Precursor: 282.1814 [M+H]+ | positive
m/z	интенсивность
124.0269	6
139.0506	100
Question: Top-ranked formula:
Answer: C14H23N3O3
Question: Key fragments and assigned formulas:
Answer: 139.0506 C6H7N2O2+; 124.0269 C5H4N2O2+
Question: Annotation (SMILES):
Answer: O(C)c1cc(C(=O)NCC2(O)CCCC2(C)C)nn1C
Question: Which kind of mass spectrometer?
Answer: Bruker timsTOF Pro 2
Question: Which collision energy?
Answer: 40 eV
Question: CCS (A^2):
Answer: 270.4
